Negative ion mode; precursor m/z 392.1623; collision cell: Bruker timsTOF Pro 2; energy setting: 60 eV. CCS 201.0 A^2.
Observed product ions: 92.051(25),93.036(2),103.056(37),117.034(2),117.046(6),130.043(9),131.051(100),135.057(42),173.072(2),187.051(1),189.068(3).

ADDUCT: [M-H]-
NEUTRAL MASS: 393.1689
CANDIDATE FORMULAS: C22H23N3O4 (+1.8 ppm), C12H30ClFN5O4P (-3.1 ppm), C14H28Cl2F3N5 (+5.6 ppm), C17H21F2N7O2 (-7.4 ppm), C13H30F2N3O4PS (+8.4 ppm); 100 CHNOPSFCl formulas within 10 ppm
FORMULA: C22H23N3O4
FRAGMENTS: 135.057 C7H7N2O-; 131.051 C9H7O-; 103.056 C8H7-
SMILES: CCN(CCC(=O)Nc1ccc(C(N)=O)cc1)C(=O)C1=Cc2ccccc2OC1
